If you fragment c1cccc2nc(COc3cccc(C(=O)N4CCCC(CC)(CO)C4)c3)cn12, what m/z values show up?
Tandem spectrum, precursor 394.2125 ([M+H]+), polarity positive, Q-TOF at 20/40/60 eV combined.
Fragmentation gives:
78.035; 2 C5H4N+
105.045; 12
131.061; 77 C8H7N2+
195.093; 6 C13H11N2+
223.087; 11 C14H11N2O+
234.080; 4 C15H10N2O+
251.082; 23 C15H11N2O2+
394.214; 100 C23H28N3O3+
CCS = 196.2
